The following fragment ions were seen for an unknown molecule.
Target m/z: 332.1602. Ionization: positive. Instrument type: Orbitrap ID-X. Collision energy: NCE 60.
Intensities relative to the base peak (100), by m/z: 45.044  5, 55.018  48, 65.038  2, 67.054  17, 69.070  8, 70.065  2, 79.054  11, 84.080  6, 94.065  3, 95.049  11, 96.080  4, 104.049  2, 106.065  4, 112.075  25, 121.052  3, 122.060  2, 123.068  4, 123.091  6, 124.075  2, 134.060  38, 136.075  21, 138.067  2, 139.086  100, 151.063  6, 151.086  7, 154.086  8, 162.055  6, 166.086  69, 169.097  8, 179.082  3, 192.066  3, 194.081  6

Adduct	[M+H]+
Formula	C17H21N3O4
Smiles	COc1cc(NC(=O)Cn2cnc(C(C)C)cc2=O)cc(OC)c1
